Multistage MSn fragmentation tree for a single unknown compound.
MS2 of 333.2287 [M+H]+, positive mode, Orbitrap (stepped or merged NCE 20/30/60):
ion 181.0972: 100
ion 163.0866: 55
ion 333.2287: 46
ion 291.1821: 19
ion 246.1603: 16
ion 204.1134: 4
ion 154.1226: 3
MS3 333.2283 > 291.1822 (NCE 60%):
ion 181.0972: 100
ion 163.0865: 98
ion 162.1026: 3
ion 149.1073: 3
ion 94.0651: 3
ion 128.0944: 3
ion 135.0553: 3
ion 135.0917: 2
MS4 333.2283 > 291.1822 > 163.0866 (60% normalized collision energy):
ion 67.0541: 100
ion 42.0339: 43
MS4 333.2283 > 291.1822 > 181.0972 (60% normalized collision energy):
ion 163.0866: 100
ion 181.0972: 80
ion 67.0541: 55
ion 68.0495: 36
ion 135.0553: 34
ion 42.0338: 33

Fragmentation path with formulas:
C18H29N4O2+ -(C3H6)-> C15H23N4O2+ -(C6H12N2O)-> C9H11N2O+
C18H29N4O2+ -(C3H6)-> C15H23N4O2+ -(C6H10N2)-> C9H13N2O2+
Formula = C18H28N4O2
Smiles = CC1CN(C(=O)c2nn(C)c3c2CCCC3)CC1N1CCOCC1
